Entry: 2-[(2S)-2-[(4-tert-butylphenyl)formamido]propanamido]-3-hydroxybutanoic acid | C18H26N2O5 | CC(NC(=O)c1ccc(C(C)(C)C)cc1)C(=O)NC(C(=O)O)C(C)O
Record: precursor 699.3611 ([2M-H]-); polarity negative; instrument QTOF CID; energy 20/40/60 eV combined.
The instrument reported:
large (30-100%)	305.1523 [C16H21N2O4-], 349.1782 [C18H25N2O5-]
medium (5-30%)	261.1616 [C15H21N2O2-]
small (0-5%)	74.0255 [C2H4NO2-], 127.0524 [C5H7N2O2-], 176.1078 [C11H14NO-], 230.1199 [C14H16NO2-], 248.1287, 287.1776 [C17H23N2O2-]
Ion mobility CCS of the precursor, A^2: 258.6
